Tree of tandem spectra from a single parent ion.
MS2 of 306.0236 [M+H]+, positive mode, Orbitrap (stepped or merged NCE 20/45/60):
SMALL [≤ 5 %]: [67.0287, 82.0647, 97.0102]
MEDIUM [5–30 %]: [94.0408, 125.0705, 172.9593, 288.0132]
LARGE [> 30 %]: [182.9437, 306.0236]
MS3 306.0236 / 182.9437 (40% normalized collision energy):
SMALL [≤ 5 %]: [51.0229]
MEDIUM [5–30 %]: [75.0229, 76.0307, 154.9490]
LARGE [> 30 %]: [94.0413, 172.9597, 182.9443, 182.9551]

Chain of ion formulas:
C13H13BrN3O+, minus C6H9N3 gives C7H4BrO+
{"formula": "C13H12BrN3O", "smiles": "O=C(Nc1nc(C)cc(C)n1)c1ccccc1Br", "name": "2-bromo-N-(4,6-dimethylpyrimidin-2-yl)benzamide"}
